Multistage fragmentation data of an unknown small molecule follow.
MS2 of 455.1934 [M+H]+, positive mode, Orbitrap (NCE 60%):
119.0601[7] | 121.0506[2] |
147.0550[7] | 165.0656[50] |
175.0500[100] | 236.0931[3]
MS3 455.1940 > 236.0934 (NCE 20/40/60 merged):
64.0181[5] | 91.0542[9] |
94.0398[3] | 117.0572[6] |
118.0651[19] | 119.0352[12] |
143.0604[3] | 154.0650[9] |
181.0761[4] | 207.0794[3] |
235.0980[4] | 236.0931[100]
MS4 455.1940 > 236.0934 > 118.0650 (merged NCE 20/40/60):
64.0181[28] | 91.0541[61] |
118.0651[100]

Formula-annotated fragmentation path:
C24H23N8O2+ -(C11H13N3O2)-> C13H10N5+ -(C5H2N4)-> C8H8N+
Question: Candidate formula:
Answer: C24H22N8O2
Question: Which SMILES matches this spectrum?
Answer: Cn1c(=O)[nH]c2ccc(C(=O)NCCC3CN(c4ncnc5[nH]ncc45)c4ccccc43)cc21
